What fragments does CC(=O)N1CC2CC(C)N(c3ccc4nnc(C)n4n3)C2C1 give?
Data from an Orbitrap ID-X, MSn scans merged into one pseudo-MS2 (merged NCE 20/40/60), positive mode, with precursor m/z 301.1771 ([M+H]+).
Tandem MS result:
42.0339 ... 23 <C2H4N+>
54.0338 ... 131 <C3H4N+>
67.0290 ... 21
68.0494 ... 128 <C4H6N+>
80.0494 ... 24 <C5H6N+>
82.0651 ... 24 <C5H8N+>
93.0699 ... 34 <C7H9+>
96.0808 ... 38 <C6H10N+>
108.0808 ... 34 <C7H10N+>
110.0964 ... 114 <C7H12N+>
135.0664 ... 192 <C6H7N4+>
149.0697 ... 22 <C6H7N5+>
150.0775 ... 246 <C6H8N5+>
162.0776 ... 21 <C7H8N5+>
174.0777 ... 24 <C8H8N5+>
176.0932 ... 133 <C8H10N5+>
242.1401 ... 35 <C13H16N5+>
259.1664 ... 101 <C13H19N6+>
301.1766 ... 999 <C15H21N6O+>
